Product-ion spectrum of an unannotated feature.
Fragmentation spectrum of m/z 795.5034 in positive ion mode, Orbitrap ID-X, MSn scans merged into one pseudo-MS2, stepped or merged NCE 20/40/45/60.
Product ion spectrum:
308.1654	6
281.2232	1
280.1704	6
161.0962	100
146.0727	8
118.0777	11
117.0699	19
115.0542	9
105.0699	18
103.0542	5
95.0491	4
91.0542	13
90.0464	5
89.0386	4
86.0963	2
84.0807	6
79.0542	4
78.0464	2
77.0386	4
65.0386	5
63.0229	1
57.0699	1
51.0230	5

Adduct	[M+H]+
Neutral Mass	794.4942
Precursor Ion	C43H67N6O8+
Fragments	161.0962 C11H13O+, 118.0777 C9H10+, 117.0699 C9H9+, 105.0699 C8H9+, 91.0542 C7H7+
Diagnostic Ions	91.0542 = benzyl/tropylium
Formula	C43H66N6O8
Rdbe	14
Groups	ester; amide; alcohol; methoxy; tertiary amine; benzene ring
Smiles	c1ccccc1CC(NC(=O)c1ccc(C(C)(C)C)cc1)C(=O)NC(C)C(=O)NC(CC(C)C)C(=O)NC(CCCCN(CC)CC)C(=O)NC(CO)C(=O)OC
